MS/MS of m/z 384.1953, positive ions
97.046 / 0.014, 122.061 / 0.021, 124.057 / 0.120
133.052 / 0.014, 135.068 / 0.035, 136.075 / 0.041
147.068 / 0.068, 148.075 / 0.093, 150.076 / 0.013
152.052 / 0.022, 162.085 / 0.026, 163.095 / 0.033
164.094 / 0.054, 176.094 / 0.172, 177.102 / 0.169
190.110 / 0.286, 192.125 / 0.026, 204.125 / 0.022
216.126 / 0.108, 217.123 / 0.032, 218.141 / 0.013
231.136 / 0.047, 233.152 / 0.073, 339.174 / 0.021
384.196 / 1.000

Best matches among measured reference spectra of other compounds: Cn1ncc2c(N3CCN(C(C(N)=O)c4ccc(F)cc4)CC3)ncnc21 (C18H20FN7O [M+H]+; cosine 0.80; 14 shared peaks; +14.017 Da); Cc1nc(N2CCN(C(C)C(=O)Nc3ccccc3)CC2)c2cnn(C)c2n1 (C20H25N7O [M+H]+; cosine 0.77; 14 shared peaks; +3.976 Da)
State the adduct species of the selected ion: [M+H]+
Molecule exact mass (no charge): 383.1870
Possible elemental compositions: C16H23F2N7O2 (-0.3 ppm), C26H25NO2 (-1.3 ppm), C19H22FN7O (+2.7 ppm); 62 CHNOPSFCl formulas within 10 ppm
Empirical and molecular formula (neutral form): C19H22FN7O
Major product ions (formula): 177.102 C10H13N2O+; 124.057 C7H7FN+
In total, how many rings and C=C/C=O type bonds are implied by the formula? 12
In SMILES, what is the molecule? C1CN(c2nc(C)nc3c2cnn3C)CCN1C(C(N)=O)c1ccc(F)cc1
Identify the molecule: 2-(4-{1,6-dimethyl-1H-pyrazolo[3,4-d]pyrimidin-4-yl}piperazin-1-yl)-2-(4-fluorophenyl)acetamide
MS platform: Bruker timsTOF Pro 2
Collision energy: 20/40/60 eV combined
CCS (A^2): 198.0
